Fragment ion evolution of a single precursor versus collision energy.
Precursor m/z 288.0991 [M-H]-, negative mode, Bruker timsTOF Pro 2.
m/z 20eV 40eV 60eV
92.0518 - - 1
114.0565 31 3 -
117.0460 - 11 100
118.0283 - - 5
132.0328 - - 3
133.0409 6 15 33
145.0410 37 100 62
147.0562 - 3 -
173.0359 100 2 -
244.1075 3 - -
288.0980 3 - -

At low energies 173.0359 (C9H5N2O2-) dominates the spectrum; 117.0460 (C7H5N2-) does so at high energies.
Annotated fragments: 173.0359 C9H5N2O2-, 145.0410 C8H5N2O-, 133.0409 C7H5N2O-, 117.0460 C7H5N2-, 114.0565 C5H8NO2-. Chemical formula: C14H15N3O4. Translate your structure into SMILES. O=C(Cn1c(=O)[nH]c2ccccc21)N(CC(=O)O)C1CC1.
